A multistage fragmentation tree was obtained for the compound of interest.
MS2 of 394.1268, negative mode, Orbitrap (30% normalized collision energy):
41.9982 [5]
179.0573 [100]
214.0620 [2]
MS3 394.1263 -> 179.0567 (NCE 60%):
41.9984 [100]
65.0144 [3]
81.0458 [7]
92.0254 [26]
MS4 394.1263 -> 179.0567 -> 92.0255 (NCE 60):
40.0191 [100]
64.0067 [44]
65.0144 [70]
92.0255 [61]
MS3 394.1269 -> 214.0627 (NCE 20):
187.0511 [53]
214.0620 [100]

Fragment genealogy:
C18H16N7O4- -(C11H9N3O2)-> C7H7N4O2- -(C3H5NO2)-> C4H2N3-
C18H16N7O4- -(C7H8N4O2)-> C11H8N3O2-
{"adduct": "[M-H]-", "formula": "C18H17N7O4", "smiles": "Cn1ccnc1C1(CNC(=O)c2ccc(-n3cc[nH]c3=O)cc2)NC(=O)NC1=O"}
